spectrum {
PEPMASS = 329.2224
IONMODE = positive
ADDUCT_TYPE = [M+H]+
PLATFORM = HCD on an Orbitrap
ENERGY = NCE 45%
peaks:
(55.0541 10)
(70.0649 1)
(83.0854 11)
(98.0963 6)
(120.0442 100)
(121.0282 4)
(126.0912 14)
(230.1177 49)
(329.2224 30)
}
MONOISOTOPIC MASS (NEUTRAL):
328.2151
Neutral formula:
C20H28N2O2
Which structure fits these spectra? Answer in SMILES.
O=C(Nc1ccc(C(=O)N2CCCCCC2)cc1)C1CCCCC1
